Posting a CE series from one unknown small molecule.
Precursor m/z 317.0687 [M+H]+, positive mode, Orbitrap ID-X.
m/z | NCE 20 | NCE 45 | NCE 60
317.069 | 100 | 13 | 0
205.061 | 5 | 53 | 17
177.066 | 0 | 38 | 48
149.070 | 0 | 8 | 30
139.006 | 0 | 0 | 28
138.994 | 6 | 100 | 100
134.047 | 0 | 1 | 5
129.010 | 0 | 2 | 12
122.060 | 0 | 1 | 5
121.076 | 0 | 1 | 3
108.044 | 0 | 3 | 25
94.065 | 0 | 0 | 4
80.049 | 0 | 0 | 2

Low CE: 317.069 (C16H14ClN2O3+) most intense. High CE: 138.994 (C7H4ClO+) most intense.
Base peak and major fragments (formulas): 205.061 C10H9N2O3+; 177.066 C9H9N2O2+; 149.070 C8H9N2O+; 138.994 C7H4ClO+
Which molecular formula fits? C16H13ClN2O3
Canonical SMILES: COc1cc(C)c2c(N)c(C(=O)c3ccc(Cl)cc3)oc2n1
